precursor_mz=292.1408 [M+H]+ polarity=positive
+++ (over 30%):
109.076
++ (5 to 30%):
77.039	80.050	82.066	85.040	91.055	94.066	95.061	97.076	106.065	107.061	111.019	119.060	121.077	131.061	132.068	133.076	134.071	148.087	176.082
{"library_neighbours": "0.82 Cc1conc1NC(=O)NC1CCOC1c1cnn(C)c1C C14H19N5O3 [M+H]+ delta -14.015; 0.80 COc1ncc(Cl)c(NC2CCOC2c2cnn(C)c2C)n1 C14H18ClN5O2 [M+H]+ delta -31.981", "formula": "C13H17N5O3", "smiles": "Cc1c(C2OCCC2NC(=O)Nc2ccon2)cnn1C", "instrument": "Bruker timsTOF Pro 2", "collision_energy": "60 eV", "ccs": "167.9"}
